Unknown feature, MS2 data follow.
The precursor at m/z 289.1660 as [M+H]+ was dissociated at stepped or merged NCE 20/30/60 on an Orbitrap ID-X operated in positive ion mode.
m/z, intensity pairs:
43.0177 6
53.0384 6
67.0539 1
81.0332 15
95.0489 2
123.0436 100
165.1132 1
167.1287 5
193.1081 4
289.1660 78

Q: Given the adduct [M+H]+, what is the neutral mass? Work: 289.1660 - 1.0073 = 288.1587 Da.
5 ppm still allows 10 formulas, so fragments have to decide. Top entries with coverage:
C15H20N4O2 +0.3 ppm, 100%
C10H21ClN8 +3.3 ppm, 83%
C12H21FN4O3 -3.6 ppm, 97%
Selected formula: C15H20N4O2 (error +0.3 ppm, RDBE 8).
Key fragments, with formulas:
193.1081 C9H13N4O+, loss of C6H8O
167.1287 C8H15N4+, loss of C7H6O2
123.0436 C7H7O2+, loss of C8H14N4
81.0332 C5H5O+, loss of C10H16N4O
53.0384 C4H5+, loss of C11H16N4O2
Substructures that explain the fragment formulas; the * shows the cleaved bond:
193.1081 *C(=O)N1CCN(c2nccn2C)CC1
167.1287 *N1CCN(c2nccn2C)CC1
123.0436 *C(=O)c1cc(C)oc1C
Result: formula C15H20N4O2, SMILES Cc1cc(C(=O)N2CCN(c3nccn3C)CC2)c(C)o1
